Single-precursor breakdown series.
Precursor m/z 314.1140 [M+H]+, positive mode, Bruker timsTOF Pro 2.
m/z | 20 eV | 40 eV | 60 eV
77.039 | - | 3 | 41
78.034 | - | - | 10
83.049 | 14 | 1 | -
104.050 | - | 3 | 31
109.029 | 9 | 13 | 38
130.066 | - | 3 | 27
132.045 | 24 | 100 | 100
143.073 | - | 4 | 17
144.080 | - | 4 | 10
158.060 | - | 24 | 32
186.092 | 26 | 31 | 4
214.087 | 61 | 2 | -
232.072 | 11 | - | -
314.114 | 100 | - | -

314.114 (C16H16N3O4+) dominates at low energy and 132.045 (C8H6NO+) at high energy.
Fragments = 232.072 C11H10N3O3+, 214.087 C13H12NO2+, 186.092 C12H12NO+, 158.060 C10H8NO+, 143.073 C10H9N+, 132.045 C8H6NO+, 130.066 C9H8N+, 109.029 C6H5O2+
Formula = C16H15N3O4
Smiles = Cc1ccoc1C(=O)Nc1cccc(CN2C(=O)CNC2=O)c1
